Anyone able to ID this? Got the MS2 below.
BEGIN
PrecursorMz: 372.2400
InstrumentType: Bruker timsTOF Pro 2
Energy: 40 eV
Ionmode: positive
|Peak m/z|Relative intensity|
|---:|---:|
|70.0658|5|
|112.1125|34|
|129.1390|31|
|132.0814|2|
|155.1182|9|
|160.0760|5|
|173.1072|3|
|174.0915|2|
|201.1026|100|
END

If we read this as [M+H]+, the neutral should be 372.2400 - 1.0073 = 371.2327 Da.
Got 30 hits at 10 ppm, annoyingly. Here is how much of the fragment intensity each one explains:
C11H31FN9O2P +1.3 ppm, 93%
C17H30FN5O3 -1.5 ppm, 43%
C20H29N5O2 +1.6 ppm, 100%
C12H33N7O4S +3.4 ppm, 88%
C17H30F5N3 -8.8 ppm, 90%
Top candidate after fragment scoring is C20H29N5O2 at +1.6 ppm with RDBE 9.
The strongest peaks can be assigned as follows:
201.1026 C12H13N2O+, loss of C8H17N3O
160.0760 C10H10NO+, loss of C10H20N4O
155.1182 C8H15N2O+, loss of C12H15N3O
129.1390 C7H17N2+, loss of C13H13N3O2
112.1125 C7H14N+, loss of C13H16N4O2
Substructures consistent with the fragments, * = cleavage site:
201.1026 *C(C)c1ccc(-n2c(C)c[nH]c2=O)cc1
155.1182 *C(=O)NC1CCN(CCC)C1
129.1390 *NC1CCN(CCC)C1
112.1125 *C1CCN(CCC)C1
Correct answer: CCCN1CCC(NC(=O)NC(C)c2ccc(-n3c(C)c[nH]c3=O)cc2)C1 with formula C20H29N5O2
